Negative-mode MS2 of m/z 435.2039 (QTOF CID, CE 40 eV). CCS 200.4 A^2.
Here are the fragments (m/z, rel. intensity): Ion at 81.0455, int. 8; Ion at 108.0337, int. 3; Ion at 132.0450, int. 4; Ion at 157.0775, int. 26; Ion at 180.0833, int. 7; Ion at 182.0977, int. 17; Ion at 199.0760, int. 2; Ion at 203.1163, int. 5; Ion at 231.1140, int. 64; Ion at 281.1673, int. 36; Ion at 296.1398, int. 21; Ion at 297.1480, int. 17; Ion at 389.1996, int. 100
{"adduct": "[M+HCOO]-", "formula": "C23H26N4O2", "smiles": "CCC(C)NC(=O)c1cccc(CNC(=O)c2cnc(C)n2-c2ccccc2)c1", "name": "N-({3-[(butan-2-yl)carbamoyl]phenyl}methyl)-2-methyl-1-phenyl-1H-imidazole-5-carboxamide"}
